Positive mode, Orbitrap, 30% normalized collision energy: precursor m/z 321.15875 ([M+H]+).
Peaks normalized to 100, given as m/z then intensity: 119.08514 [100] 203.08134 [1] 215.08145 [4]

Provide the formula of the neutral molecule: C20H20N2O2. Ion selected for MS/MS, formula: C20H21N2O2+. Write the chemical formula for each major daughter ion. 215.08145 C12H11N2O2+; 119.08514 C9H11+. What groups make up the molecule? methoxy, benzene ring. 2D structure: COc1cccc(-c2ccc(=O)n(Cc3cc(C)ccc3C)n2)c1.
